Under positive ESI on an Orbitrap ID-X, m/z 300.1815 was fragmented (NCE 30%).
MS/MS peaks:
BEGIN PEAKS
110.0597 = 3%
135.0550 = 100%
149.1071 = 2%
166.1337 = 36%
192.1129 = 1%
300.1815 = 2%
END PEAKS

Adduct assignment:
[M+H]+
Exact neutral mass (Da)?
299.1746
Which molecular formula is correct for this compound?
C16H21N5O
Assigned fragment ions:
166.1337 C9H16N3+; 135.0550 C7H7N2O+
Groups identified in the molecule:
urea; pyridine; pyrrolidine; pyrazole
Annotated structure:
Cc1cc(NC(=O)N2CCC(Cc3cnn(C)c3)C2)ccn1
